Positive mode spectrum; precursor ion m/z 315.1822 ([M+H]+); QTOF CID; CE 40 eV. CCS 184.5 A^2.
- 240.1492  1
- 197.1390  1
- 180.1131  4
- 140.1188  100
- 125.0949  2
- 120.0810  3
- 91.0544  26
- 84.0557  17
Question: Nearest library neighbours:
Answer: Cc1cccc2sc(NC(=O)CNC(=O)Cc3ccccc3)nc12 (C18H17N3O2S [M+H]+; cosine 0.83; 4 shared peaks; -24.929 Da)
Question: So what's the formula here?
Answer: C17H22N4O2
Question: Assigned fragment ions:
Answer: 140.1188 C7H14N3+; 91.0544 C7H7+; 84.0557 C3H6N3+
Question: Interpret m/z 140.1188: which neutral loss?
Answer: C10H9NO2
Question: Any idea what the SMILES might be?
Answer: CC(C)(C)c1cc(NC(=O)CNC(=O)Cc2ccccc2)[nH]n1
Question: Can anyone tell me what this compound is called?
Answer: N-{[(3-tert-butyl-1H-pyrazol-5-yl)carbamoyl]methyl}-2-phenylacetamide
